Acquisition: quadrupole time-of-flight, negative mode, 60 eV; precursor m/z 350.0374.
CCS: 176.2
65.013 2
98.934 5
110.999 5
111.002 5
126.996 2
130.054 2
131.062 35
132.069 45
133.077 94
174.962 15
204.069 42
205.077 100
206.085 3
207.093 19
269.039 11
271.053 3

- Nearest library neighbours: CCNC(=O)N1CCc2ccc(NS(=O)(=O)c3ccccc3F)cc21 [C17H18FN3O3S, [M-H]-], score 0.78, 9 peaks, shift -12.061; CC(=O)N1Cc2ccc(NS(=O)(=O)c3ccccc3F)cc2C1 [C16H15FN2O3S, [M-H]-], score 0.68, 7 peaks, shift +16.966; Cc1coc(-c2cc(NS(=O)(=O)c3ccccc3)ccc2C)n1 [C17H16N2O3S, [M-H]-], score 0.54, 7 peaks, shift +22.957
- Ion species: [M-H]-
- Exact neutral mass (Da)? 351.0444
- Possible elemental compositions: C7H16Cl2FN7O2S (-0.1 ppm), C15H14ClN3O3S (+0.7 ppm), C10H14N3O9P (-6.0 ppm), C13H11ClFN7S (-6.4 ppm); 123 CHNOPSFCl formulas within 10 ppm
- Identify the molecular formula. C15H14ClN3O3S
- Substructure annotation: aniline nitrogen; sulfonamide; urea; benzene ring; aryl chloride
- Suggested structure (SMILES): C1Cc2ccc(NS(=O)(=O)c3ccccc3Cl)cc2N1C(N)=O
